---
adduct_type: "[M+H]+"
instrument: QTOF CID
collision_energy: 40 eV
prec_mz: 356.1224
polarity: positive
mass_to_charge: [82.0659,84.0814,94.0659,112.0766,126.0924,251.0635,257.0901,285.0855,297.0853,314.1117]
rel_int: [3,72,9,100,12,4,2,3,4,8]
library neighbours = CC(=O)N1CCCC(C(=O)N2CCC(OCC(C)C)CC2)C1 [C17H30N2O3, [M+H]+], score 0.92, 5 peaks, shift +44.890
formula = C16H16F3N3O3
precursor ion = C16H17F3N3O3+
diagnostic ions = 84.0814 = tetrahydropyridinium (piperidine type)
groups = amide, benzene ring, piperidine, trifluoromethyl
smiles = CC(=O)N1CCCC(c2nc(-c3ccccc3OC(F)(F)F)no2)C1
